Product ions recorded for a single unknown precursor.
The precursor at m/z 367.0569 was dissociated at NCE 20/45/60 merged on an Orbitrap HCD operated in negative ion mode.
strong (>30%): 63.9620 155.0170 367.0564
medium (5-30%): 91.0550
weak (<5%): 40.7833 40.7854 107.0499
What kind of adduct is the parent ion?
[M-H]-
Best-fit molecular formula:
C19H16N2O2S2
What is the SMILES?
Cc1ccc(S(=O)(=O)Nc2cc(-c3ccc(C#N)s3)ccc2C)cc1
